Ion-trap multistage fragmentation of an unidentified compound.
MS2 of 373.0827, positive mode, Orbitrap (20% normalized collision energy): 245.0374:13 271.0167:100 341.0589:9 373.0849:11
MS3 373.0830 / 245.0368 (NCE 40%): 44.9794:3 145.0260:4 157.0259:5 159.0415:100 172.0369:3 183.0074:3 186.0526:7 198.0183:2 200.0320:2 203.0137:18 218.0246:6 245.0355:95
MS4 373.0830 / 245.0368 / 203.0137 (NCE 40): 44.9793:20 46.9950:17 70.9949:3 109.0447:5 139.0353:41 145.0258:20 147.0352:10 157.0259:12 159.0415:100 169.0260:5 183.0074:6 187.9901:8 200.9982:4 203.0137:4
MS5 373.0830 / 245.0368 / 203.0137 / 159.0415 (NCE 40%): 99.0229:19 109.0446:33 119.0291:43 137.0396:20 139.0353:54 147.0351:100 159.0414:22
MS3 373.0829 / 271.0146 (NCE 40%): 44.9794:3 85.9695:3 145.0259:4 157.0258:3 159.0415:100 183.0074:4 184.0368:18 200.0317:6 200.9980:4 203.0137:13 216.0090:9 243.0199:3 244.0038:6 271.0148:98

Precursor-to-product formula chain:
C16H16F3N2O3S+, minus C5H10O2 gives C11H6F3N2OS+
1. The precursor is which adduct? [M+H]+
2. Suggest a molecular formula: C16H15F3N2O3S
3. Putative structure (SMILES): CCC(C(=O)Nc1nc(-c2c(F)cc(F)cc2F)c(C)s1)C(=O)OC
